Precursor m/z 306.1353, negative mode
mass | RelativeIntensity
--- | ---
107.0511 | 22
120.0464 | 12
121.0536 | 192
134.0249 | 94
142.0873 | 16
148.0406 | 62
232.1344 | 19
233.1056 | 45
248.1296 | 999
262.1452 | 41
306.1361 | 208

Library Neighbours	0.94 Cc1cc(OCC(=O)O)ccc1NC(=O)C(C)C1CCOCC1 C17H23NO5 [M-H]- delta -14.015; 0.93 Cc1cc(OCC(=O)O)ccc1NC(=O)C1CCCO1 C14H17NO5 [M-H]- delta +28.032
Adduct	[M-H]-
Formula	C16H21NO5
Fragments	262.1452 C15H20NO3-; 248.1296 C14H18NO3-; 233.1056 C13H15NO3-; 148.0406 C8H6NO2-; 134.0249 C7H4NO2-; 121.0536 C7H7NO-
Smiles	Cc1cc(OCC(=O)O)ccc1NC(=O)C1(C)CCCOC1
Instrument	Bruker timsTOF Pro 2
Collision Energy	stepped 20/40/60 eV
Ccs	189.2
